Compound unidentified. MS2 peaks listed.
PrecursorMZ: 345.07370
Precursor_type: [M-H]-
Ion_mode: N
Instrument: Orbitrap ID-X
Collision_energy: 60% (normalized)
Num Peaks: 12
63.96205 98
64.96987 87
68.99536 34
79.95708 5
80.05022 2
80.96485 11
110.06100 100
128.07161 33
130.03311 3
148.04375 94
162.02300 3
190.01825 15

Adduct [M-H]- -> M = 345.07370 + 1.0073 = 346.0810 Da
5 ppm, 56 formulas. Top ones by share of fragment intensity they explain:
C11H17F3N2O5S -0.1 ppm, 100%
C14H16F2N2O4S +3.2 ppm, 93%
C14H19FN2O3S2 -3.3 ppm, 93%
C11H17F3N2O5S accounts for m/z 68.99536 as CF3-, something the runner-up C14H16F2N2O4S cannot do.
C11H17F3N2O5S accounts for the largest share of fragment intensity and is selected (-0.1 ppm, RDBE 3).
Which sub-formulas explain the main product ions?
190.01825 C6H8NO4S-, loss of C5H8F3NO
148.04375 C5H10NO2S-, loss of C6H6F3NO3
130.03311 C5H8NOS-, loss of C6H8F3NO4
128.07161 C6H10NO2-, loss of C5H6F3NO3S
110.06100 C6H8NO-, loss of C5H8F3NO4S
79.95708 O3S-, loss of C11H16F3N2O2
68.99536 CF3-, loss of C10H16N2O5S
64.96987 HO2S-, loss of C11H15F3N2O3
63.96205 O2S-, loss of C11H16F3N2O3
Cleavage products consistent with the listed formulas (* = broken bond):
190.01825 *S(=O)(=O)N1CCCC(C(=O)O)C1
148.04375 *C1CCCN(S(*)(=O)=O)C1
128.07161 *N1CCCC(C(=O)O)C1
110.06100 *C(=O)C1CCCN(*)C1
Answer: C11H17F3N2O5S, O=C(O)C1CCCN(S(=O)(=O)N2CCC(O)(C(F)(F)F)C2)C1
